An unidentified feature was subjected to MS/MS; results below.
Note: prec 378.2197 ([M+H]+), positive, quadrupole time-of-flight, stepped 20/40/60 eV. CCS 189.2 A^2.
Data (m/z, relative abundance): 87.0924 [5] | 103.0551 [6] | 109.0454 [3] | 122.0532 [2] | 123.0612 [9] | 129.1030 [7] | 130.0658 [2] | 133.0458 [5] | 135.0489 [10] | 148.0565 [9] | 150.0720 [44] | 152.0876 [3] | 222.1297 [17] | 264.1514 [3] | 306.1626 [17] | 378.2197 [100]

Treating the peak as [M+H]+ leaves a neutral of 378.2197 - 1.0073 = 377.2124 Da.
42 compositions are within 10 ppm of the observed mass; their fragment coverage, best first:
C20H28FN3O3 +2.5 ppm, 98%
C14H29FN7O2P +5.3 ppm, 89%
C13H25F2N9O2 +6.6 ppm, 89%
Most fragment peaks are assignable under C20H28FN3O3, so it is kept (+2.5 ppm, RDBE 8).
Going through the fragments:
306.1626 C16H21FN3O2+, loss of C4H8O
222.1297 C13H17FNO+, loss of C7H12N2O2
150.0720 C9H9FN+, loss of C11H20N2O3
135.0489 C8H6FN+, loss of C12H23N2O3
123.0612 C8H8F+, loss of C12H21N3O3
Fragment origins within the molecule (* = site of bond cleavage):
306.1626 *C(CN(*)CC(=O)N1CCN(C(C)=O)CC1)c1cccc(F)c1
222.1297 *CN1CC(c2cccc(F)c2)OCC1(C)C
123.0612 *CC(*)c1cccc(F)c1
Answer: C20H28FN3O3, CC(=O)N1CCN(C(=O)CN2CC(c3cccc(F)c3)OCC2(C)C)CC1
